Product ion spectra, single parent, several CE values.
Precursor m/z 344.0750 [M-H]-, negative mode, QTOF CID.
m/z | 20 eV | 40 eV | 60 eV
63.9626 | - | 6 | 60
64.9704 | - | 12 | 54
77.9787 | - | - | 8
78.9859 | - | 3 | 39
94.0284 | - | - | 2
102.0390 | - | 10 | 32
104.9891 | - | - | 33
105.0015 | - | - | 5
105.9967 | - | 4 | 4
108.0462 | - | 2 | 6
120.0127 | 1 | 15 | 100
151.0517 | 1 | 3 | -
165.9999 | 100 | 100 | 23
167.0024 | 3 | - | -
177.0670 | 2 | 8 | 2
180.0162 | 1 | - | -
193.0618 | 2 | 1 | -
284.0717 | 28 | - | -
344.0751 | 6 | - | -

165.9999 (C4H8NO2S2-) dominates at low energy and 120.0127 (C3H6NO2S-) at high energy.
Formula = C13H19N3O4S2
Smiles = COc1ccc(C(=O)NCCS(=O)(=O)N2CCSCC2)cn1
